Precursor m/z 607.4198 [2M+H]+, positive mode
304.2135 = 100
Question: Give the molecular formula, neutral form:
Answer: C16H25N5O
Question: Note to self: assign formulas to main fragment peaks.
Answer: 304.2135 C16H26N5O+
Question: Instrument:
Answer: Bruker timsTOF Pro 2
Question: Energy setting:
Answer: 20 eV
Question: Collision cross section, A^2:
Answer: 239.3
